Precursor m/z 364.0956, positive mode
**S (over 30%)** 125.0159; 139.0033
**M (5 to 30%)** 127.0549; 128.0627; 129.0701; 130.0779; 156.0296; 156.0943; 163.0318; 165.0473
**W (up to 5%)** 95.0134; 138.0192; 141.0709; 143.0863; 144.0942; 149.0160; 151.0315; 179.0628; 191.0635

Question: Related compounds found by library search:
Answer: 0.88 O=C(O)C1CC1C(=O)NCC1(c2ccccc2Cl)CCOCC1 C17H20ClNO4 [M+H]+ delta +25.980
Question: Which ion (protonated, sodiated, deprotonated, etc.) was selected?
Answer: [M+H]+
Question: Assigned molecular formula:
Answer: C18H18ClNO5
Question: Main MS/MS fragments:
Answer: 165.0473 C10H10Cl+; 163.0318 C10H8Cl+; 156.0943 C12H12+; 156.0296 C6H6NO4+; 139.0033 C6H3O4+; 129.0701 C10H9+; 128.0627 C10H8+; 125.0159 C7H6Cl+
Question: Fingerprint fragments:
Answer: 125.0159 = chlorobenzyl
Question: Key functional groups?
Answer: carboxylic acid, amide, benzene ring, furan, aryl chloride
Question: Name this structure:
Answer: 5-({[4-(2-chlorophenyl)oxan-4-yl]methyl}carbamoyl)furan-2-carboxylic acid
Question: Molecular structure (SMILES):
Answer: O=C(O)c1ccc(C(=O)NCC2(c3ccccc3Cl)CCOCC2)o1
Question: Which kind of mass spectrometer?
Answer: Bruker timsTOF Pro 2
Question: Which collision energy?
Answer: 40 eV
Question: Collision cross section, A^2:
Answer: 178.3
